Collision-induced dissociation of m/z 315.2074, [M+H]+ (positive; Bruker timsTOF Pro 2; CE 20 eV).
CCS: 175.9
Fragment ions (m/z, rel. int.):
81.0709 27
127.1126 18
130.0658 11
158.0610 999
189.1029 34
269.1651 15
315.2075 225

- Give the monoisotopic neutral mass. 314.1994
- Key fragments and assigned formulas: 189.1029 C11H13N2O+; 158.0610 C10H8NO+
- Based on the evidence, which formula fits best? C19H26N2O2
- Degrees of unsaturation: 8
- What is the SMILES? CCOC1CC(N(C)C(=O)c2cccc3c2ccn3C)C1(C)C
